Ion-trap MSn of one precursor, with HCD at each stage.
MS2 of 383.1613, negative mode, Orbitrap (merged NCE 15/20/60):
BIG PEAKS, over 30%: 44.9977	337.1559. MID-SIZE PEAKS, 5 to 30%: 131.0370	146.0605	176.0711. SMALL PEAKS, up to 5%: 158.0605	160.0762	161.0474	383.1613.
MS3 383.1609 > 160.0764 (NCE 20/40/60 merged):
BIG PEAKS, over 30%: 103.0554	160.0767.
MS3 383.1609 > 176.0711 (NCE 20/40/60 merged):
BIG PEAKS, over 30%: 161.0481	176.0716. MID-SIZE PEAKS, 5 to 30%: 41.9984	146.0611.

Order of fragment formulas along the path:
C21H23N2O5- -(C11H13NO4)-> C10H10NO-
C21H23N2O5- -(C11H13NO3)-> C10H10NO2-
Anyone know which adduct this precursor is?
[M+HCOO]-
Composition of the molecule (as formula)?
C20H22N2O3
Give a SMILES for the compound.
CNC(=O)c1cccc(CCNC(=O)c2cccc3c2CCOC3)c1
Compound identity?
N-{2-[3-(methylcarbamoyl)phenyl]ethyl}-3,4-dihydro-1H-2-benzopyran-5-carboxamide
